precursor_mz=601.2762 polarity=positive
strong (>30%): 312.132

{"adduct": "[2M+Na]+", "formula": "C15H19N3O3", "fragments": "312.132 C15H19N3NaO3+", "instrument": "Bruker timsTOF Pro 2", "collision_energy": "60 eV", "ccs": "236.5"}
